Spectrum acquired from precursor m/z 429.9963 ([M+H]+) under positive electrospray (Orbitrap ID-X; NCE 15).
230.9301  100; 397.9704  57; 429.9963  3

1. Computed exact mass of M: 428.9896
2. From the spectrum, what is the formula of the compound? C16H16INO3S
3. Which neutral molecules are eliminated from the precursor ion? CH4O (methanol) to 397.9704
4. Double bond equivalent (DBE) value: 9
5. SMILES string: COC(=O)c1cc(C(C)C)sc1NC(=O)c1ccccc1I
